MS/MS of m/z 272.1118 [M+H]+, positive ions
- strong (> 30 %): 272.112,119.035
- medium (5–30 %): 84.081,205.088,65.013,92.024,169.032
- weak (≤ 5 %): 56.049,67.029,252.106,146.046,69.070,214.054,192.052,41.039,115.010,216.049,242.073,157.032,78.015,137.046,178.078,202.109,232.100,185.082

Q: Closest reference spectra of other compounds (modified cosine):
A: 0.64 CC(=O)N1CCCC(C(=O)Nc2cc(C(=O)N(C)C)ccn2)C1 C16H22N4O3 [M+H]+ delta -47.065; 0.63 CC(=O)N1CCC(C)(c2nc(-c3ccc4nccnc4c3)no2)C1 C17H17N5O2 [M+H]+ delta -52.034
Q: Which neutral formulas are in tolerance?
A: C11H12F3N5 (+0.2 ppm), C6H18FN7S2 (-1.4 ppm), C10H19F2NO3S (-3.1 ppm), C8H19ClFN5S (+4.2 ppm); 8 CHNOPSFCl formulas within 5 ppm
Q: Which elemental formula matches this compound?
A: C11H12F3N5
Q: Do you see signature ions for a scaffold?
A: 84.081 = tetrahydropyridinium (piperidine type)
Q: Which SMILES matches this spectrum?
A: FC(F)(F)c1nc(N2CCCCC2)c2[nH]cnc2n1
Q: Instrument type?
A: Orbitrap ID-X, MSn scans merged into one pseudo-MS2
Q: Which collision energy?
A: stepped or merged NCE 20/40/60
